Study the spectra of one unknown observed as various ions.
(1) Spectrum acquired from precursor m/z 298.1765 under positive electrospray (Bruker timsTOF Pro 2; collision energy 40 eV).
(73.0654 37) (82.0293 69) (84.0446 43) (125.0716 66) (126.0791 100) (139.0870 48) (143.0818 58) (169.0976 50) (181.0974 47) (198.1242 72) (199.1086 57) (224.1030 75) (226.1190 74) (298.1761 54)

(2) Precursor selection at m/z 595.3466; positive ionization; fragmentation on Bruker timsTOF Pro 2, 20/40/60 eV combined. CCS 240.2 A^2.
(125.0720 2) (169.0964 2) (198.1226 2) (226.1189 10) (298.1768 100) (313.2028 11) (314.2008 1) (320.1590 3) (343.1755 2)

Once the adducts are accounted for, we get 297.1692 from 298.1765 as [M+H]+; 297.1697 from 595.3466 as [2M+H]+.
{"formula": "C14H23N3O4", "fragments": "from the [2M+H]+ precursor, 298.1768 C14H24N3O4+; 226.1189 C10H16N3O3+", "smiles": "C1(OCc2nnc(C(C)C)o2)CN(C(=O)C(O)C(C)C)C1"}
